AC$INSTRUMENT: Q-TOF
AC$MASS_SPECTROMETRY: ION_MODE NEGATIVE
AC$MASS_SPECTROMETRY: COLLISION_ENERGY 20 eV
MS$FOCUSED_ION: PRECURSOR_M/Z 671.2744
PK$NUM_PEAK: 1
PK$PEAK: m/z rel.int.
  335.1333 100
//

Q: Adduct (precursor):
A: [2M-H]-
Q: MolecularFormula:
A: C16H18F2N4O2
